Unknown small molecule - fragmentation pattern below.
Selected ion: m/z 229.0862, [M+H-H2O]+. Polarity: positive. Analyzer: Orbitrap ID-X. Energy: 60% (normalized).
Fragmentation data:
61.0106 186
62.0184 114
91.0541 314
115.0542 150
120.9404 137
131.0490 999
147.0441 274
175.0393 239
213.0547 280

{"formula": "C14H14O4", "smiles": "CC1(C)Oc2cc3oc(=O)ccc3cc2CC1O", "name": "Decursinol", "main_family": "Apiaceae"}
